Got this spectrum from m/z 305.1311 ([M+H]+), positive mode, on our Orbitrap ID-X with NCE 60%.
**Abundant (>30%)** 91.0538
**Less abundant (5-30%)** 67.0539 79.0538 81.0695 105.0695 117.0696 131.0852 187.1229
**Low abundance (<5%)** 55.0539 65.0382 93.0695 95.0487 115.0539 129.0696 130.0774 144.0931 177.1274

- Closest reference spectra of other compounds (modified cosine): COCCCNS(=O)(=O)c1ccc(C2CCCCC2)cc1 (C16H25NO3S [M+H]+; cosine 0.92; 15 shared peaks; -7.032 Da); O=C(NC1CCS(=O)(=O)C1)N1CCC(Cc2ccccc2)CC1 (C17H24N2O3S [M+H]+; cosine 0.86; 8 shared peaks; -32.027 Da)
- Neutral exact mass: 304.1245
- Which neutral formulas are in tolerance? C16H20N2O2S (-2.4 ppm), C16H17F5 (-4.0 ppm), C24H16 (-4.5 ppm); 24 CHNOPSFCl formulas within 5 ppm
- Formula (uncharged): C16H20N2O2S
- Motif-indicating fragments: 91.0538 = benzyl/tropylium
- Detected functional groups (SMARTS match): benzene ring, pyrazole
- Structure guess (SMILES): Cc1ccn(S(=O)(=O)c2ccc(C3CCCCC3)cc2)n1
